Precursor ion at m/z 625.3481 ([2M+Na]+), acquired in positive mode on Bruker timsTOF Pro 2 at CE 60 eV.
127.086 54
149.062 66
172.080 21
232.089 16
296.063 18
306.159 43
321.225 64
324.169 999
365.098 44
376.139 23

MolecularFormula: C17H23N3O2
Annotated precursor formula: C34H46N6NaO4+
Top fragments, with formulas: 306.159 C17H21N3NaO+; 149.062 C9H9O2+; 127.086 C6H11N2O+
Functional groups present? amide, alcohol, aniline nitrogen, nitrile, benzene ring
Assigned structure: CC1CCC(N(CCO)C(=O)CNc2ccc(C#N)cc2)C1
Annotated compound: 2-[(4-cyanophenyl)amino]-N-(2-hydroxyethyl)-N-(3-methylcyclopentyl)acetamide
